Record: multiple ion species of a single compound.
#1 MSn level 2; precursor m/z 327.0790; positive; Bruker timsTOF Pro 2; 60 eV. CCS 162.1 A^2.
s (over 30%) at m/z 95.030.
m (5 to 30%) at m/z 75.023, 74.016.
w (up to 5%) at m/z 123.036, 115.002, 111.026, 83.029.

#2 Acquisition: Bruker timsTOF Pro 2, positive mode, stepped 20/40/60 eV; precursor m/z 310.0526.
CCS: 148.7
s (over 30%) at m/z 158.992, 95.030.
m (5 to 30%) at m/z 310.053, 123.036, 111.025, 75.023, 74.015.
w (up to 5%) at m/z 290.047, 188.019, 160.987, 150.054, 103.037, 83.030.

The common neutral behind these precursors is 326.0717 from 327.0790 as [M+H]+; 326.0719 from 310.0526 as [M+H-NH3]+.
- What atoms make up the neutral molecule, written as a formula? C12H14F4N2O2S
- Assigned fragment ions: from the [M+H]+ precursor, 75.023 C6H3+, 74.016 C6H2+
- Report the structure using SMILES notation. NC1CCC(C(F)(F)F)N(S(=O)(=O)c2ccccc2F)C1
